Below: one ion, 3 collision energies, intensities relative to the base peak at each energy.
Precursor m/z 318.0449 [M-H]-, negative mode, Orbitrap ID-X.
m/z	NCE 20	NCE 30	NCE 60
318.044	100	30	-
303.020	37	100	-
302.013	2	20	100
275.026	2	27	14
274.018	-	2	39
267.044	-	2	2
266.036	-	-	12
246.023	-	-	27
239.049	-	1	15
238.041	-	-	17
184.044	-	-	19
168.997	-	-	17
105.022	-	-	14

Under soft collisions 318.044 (C15H10ClFN3O2-) leads; under hard collisions 302.013 (C14H6ClFN3O2-) leads.
Which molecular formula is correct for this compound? C15H11ClFN3O2. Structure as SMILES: COc1cc2ncnc(Nc3ccc(F)c(Cl)c3)c2cc1O.
